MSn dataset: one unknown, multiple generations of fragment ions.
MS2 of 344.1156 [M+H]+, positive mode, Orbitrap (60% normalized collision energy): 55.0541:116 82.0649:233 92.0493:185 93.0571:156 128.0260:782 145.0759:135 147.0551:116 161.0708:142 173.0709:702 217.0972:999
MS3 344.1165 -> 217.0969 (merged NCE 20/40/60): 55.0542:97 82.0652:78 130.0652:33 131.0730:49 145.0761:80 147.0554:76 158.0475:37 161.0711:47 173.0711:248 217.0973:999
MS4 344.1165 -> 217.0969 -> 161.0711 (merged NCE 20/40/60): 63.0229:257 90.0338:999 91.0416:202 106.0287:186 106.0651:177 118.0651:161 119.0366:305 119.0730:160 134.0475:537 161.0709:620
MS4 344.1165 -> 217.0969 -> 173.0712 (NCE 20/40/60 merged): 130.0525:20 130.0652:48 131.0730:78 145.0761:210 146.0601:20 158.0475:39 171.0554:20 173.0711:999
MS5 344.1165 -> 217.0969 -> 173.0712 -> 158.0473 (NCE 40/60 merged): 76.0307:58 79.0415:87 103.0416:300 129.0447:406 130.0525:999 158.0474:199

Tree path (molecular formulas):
C18H19ClN3O2+ -(C6H6ClN)-> C12H13N2O2+ -(C3H4O)-> C9H9N2O+
C18H19ClN3O2+ -(C6H6ClN)-> C12H13N2O2+ -(C2H4O)-> C10H9N2O+ -(CH3)-> C9H6N2O+
formula: C18H18ClN3O2
smiles: O=C(Nc1cccc(N2CCCCC2=O)c1)Nc1ccccc1Cl
